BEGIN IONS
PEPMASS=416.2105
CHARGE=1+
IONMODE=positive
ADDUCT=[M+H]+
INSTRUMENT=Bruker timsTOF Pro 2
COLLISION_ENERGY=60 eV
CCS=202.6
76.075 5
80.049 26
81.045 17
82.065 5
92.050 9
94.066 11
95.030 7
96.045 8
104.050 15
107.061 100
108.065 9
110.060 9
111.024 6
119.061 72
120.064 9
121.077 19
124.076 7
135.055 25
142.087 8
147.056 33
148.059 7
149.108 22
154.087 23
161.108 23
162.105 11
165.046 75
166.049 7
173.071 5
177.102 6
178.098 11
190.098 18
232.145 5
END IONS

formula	C21H26FN5O3
smiles	COCCN1C(=O)CC(CNc2nc3cc(F)ccc3o2)C1c1cnn(C(C)C)c1
